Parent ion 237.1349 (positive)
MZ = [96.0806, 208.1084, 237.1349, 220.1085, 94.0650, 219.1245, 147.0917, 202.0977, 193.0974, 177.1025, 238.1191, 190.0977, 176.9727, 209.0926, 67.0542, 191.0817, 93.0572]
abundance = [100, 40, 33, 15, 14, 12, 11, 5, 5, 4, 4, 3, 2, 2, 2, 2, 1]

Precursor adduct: [M+H]+
What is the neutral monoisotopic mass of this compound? 236.1273
What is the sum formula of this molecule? C11H16N4O2
Elucidated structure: NC(=O)c1cc2n(n1)CC1(CCNCC1)OC2
Which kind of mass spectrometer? Orbitrap ID-X
Which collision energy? NCE 30
